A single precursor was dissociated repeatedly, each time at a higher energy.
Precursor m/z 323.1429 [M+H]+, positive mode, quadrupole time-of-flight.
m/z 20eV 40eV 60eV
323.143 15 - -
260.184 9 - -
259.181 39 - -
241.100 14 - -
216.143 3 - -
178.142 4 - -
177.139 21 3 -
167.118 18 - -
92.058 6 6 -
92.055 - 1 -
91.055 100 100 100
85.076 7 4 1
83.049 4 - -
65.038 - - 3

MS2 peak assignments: 241.100 C11H17N2O2S+, 167.118 C9H15N2O+, 91.055 C7H7+
Best-fit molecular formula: C16H22N2O3S
SMILES: O=C(C1CCC1)N1CCN(S(=O)(=O)Cc2ccccc2)CC1
